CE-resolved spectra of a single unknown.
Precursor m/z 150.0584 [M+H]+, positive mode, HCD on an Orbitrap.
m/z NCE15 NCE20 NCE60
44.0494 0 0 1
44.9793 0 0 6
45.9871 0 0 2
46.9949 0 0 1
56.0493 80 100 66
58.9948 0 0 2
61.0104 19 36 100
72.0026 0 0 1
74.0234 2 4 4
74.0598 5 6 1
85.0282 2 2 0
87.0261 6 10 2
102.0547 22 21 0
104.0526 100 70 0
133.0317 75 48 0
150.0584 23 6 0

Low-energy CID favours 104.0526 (C4H10NS+), whereas high-energy CID favours 61.0104 (C2H5S+).
Peak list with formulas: 133.0317 C5H9O2S+; 104.0526 C4H10NS+; 102.0547 C4H8NO2+; 61.0104 C2H5S+; 56.0493 C3H6N+
What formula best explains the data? C5H11NO2S
What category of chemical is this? Organic acids and derivatives > Carboxylic acids and derivatives > Amino acids, peptides, and analogues
Proposed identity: L-methionine
Deduced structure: CSCCC(N)C(=O)O
Has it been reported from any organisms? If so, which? Caenorhabditis elegans, Homo sapiens, Escherichia coli, Saccharomyces cerevisiae and others
